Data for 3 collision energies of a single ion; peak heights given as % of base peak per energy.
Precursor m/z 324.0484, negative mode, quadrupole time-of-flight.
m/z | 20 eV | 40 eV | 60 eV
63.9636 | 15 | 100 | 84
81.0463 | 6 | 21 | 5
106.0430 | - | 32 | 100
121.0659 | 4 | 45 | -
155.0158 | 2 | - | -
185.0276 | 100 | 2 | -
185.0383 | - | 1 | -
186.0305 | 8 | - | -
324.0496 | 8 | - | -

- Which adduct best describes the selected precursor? [M-H]-
- Write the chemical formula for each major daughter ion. 185.0276 C8H9O3S-; 121.0659 C8H9O-; 63.9636 O2S-
- What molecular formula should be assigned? C13H15N3O3S2
- SMILES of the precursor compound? COc1cccc(CS(=O)(=O)c2nnc(NCC=C)s2)c1
